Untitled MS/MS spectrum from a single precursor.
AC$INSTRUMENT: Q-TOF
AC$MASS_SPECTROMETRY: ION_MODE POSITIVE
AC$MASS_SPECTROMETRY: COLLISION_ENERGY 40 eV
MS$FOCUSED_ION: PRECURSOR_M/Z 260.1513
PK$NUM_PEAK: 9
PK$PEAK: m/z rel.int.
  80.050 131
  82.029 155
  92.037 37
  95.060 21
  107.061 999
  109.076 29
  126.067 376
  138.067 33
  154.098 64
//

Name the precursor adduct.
[M+H]+
Identify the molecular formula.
C13H17N5O
SMILES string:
CCOc1cc(N(C)Cc2ccc(N)nc2)ncn1
